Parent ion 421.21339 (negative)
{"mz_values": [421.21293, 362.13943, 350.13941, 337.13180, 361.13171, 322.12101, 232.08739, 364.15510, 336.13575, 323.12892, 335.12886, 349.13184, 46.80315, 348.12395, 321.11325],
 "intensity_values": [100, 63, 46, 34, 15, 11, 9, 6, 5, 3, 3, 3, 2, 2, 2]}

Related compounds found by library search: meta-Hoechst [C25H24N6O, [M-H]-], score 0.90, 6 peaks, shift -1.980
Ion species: [M-H]-
Neutral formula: C26H26N6
Precursor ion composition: C26H25N6-
Enter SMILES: Cc1ccc(-c2nc3ccc(-c4nc5ccc(N6CCN(C)CC6)cc5[nH]4)cc3[nH]2)cc1
Instrument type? Orbitrap ID-X, MSn scans merged into one pseudo-MS2
Collision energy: NCE 20/40/60 merged
